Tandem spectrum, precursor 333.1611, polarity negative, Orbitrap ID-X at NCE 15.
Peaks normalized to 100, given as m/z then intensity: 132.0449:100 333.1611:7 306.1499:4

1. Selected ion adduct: [M-H]-
2. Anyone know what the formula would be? C21H22N2O2
3. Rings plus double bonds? 12
4. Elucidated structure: N#CCc1ccc(OCc2cccc(NC(=O)C3CCCC3)c2)cc1
